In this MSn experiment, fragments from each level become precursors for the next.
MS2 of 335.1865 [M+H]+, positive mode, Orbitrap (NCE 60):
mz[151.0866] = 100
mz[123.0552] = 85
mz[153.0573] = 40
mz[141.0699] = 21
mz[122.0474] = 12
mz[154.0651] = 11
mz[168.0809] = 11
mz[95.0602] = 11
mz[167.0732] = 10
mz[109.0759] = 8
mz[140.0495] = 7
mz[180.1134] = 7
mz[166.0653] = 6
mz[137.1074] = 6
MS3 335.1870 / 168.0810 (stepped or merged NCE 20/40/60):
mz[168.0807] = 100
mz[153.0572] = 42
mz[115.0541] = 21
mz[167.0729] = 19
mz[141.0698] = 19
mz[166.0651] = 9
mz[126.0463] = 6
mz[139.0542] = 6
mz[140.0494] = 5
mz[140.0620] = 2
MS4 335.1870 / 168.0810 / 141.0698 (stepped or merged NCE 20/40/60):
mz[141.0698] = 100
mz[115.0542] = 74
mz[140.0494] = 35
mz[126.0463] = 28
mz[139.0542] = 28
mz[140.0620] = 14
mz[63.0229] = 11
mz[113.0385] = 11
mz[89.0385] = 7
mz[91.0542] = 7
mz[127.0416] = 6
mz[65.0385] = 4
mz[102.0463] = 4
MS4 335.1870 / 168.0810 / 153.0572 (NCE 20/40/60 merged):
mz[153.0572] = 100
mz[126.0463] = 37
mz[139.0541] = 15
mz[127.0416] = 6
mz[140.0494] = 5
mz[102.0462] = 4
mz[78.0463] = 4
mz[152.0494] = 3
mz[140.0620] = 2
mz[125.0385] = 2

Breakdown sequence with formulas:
C20H23N4O+, minus C8H13N3O gives C12H10N+, minus CHN gives C11H9+
C20H23N4O+, minus C8H13N3O gives C12H10N+, minus CH3 gives C11H7N+
So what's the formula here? C20H22N4O. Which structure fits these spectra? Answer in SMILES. C1(c2ccc(C#N)cc2)=CCN(C(=O)c2c(C)nn(CC)c2C)CC1.
